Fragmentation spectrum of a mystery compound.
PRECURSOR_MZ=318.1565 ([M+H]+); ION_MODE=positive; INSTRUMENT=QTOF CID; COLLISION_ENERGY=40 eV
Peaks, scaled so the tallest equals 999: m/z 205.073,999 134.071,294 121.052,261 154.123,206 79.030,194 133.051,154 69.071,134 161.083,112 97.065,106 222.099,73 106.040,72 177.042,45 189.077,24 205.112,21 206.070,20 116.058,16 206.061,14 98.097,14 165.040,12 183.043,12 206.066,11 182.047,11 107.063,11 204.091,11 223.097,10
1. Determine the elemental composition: C15H19N5O3
2. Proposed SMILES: O=C(NCCCn1c(-c2ncccn2)noc1=O)C1CCCC1
